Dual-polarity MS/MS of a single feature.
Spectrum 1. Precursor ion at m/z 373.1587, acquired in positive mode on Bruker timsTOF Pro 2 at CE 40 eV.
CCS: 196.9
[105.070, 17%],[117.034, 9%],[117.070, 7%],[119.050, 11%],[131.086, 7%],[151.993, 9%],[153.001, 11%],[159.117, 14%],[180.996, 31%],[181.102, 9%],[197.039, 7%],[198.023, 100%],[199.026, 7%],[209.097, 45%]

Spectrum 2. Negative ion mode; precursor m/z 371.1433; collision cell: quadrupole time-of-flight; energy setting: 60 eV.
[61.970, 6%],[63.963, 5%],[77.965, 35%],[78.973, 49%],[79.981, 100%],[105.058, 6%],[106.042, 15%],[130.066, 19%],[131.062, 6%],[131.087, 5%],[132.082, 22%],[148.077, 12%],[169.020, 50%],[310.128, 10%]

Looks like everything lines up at 372.1514 from 373.1587 as [M+H]+, 372.1506 from 371.1433 as [M-H]- neutral.
{"formula": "C20H24N2O3S", "fragments": "from the [M-H]- precursor, 169.020 C7H7NO2S-; 132.082 C9H10N-; 79.981 H2NO2S-; 78.973 HNO2S-; 77.965 NO2S-", "smiles": "Cc1ccc(C2CC(C)N(C(=O)c3cc(C)ccc3S(N)(=O)=O)C2)cc1"}
